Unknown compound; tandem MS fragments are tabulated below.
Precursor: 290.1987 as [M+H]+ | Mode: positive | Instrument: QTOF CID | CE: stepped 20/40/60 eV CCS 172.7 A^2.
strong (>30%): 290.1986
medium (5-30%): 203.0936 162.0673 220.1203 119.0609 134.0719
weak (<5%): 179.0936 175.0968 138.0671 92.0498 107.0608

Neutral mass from [M+H]+: 290.1987 - 1.0073 = 289.1914 Da.
Within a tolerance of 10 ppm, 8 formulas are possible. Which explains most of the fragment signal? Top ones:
C15H23N5O +4.0 ppm, 95%
C15H31NS2 +5.6 ppm, 49%
C10H23F4N5 +8.5 ppm, 0%
C14H27NO5 +8.6 ppm, 5%
m/z 138.0671 fits C15H23N5O (as C6H8N3O+) and rules out C15H31NS2.
Top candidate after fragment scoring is C15H23N5O at +4.0 ppm with RDBE 7.
Formulas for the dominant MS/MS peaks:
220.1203 C10H14N5O+, loss of C5H10
203.0936 C10H11N4O+, loss of C5H13N
175.0968 C9H11N4+, loss of C6H13NO
138.0671 C6H8N3O+, loss of C9H16N2
Portions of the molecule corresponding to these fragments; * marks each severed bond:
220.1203 *NC(=O)c1c(C)nn(C)c1-n1ccnc1C
203.0936 *C(=O)c1c(C)nn(C)c1-n1ccnc1C
175.0968 *c1c(C)nn(C)c1-n1ccnc1C
138.0671 *NC(=O)c1c(C)nn(C)c1*
The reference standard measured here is 1,3-dimethyl-5-(2-methyl-1H-imidazol-1-yl)-N-(pentan-3-yl)-1H-pyrazole-4-carboxamide, C15H23N5O, CCC(CC)NC(=O)c1c(C)nn(C)c1-n1ccnc1C.
